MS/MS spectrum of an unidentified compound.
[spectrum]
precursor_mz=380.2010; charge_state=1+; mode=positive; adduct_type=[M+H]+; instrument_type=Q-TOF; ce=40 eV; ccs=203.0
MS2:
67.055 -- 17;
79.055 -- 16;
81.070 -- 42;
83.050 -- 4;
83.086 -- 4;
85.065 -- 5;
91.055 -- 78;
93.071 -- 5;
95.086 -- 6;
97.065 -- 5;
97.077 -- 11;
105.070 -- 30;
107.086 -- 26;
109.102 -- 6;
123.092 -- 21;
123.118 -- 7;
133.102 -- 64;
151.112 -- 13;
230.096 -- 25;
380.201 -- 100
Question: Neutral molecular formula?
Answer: C19H29N3O3S
Question: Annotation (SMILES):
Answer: CCn1cc(C2CS(=O)(=O)CCN2C(=O)C2CC2C2CCCCC2)cn1
Question: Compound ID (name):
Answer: 4-(2-cyclohexylcyclopropanecarbonyl)-3-(1-ethyl-1H-pyrazol-4-yl)-1lambda6-thiomorpholine-1,1-dione
